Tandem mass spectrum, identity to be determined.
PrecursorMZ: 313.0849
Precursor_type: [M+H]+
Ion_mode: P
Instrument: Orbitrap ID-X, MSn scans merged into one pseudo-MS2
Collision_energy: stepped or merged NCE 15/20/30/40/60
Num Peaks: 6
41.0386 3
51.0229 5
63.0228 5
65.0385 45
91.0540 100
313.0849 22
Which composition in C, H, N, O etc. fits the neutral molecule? C16H13ClN4O
Which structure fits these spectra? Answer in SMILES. O=C(NCc1ccccc1)c1ncn(-c2ccc(Cl)cc2)n1
